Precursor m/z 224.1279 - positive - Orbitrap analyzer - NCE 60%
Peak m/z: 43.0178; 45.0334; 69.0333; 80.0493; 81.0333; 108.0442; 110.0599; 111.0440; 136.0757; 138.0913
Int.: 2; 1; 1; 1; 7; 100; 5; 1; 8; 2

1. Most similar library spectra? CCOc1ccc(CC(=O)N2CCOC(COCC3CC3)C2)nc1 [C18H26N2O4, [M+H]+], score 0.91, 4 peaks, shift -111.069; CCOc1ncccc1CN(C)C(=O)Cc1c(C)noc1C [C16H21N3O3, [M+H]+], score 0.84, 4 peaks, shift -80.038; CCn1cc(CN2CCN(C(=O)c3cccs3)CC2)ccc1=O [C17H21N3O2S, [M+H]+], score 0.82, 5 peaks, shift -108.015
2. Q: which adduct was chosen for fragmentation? [M+H]+
3. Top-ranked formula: C12H17NO3
4. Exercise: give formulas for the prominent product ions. 136.0757 C8H10NO+; 110.0599 C6H8NO+; 108.0442 C6H6NO+
5. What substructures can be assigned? amide; alcohol; benzene ring
6. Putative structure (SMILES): CCOc1ccc(NC(=O)CC(C)O)cc1
7. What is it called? Bucetin
